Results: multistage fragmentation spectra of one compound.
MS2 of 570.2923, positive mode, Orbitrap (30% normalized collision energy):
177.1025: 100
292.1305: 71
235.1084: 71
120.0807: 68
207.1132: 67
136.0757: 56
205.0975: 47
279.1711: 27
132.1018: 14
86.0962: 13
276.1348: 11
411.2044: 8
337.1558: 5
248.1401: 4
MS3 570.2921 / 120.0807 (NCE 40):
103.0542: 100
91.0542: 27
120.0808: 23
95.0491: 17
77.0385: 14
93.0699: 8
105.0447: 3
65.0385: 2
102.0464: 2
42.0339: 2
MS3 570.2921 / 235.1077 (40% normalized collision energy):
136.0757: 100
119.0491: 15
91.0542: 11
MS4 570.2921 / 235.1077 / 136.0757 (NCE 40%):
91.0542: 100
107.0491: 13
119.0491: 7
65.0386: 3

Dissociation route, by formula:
C29H40N5O7+, minus C21H30N4O7 gives C8H10N+
C29H40N5O7+, minus C17H25N3O4 gives C12H15N2O3+, minus C4H5NO2 gives C8H10NO+
Q: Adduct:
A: [M+H]+
Q: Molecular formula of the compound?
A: C29H39N5O7
Q: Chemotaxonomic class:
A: Organic acids and derivatives > Carboxylic acids and derivatives > Amino acids, peptides, and analogues
Q: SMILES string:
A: CC(C)CC(NC(=O)C(Cc1ccccc1)NC(=O)CNC(=O)C(C)NC(=O)C(N)Cc1ccc(O)cc1)C(=O)O
Q: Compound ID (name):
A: DADLE
